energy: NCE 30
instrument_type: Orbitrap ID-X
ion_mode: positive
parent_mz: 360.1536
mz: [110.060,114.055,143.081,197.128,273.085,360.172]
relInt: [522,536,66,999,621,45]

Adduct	[M+H]+
Formula	C16H20F3N3O3
Fragments	273.085 C12H12F3N2O2+, 197.128 C10H17N2O2+, 143.081 C6H11N2O2+, 114.055 C5H8NO2+, 110.060 C6H8NO+
Neutral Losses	C4H9NO (morpholine) to 273.085
Smiles	O=C(N1CCOCC1)N1CCC(COc2cccc(C(F)(F)F)n2)C1
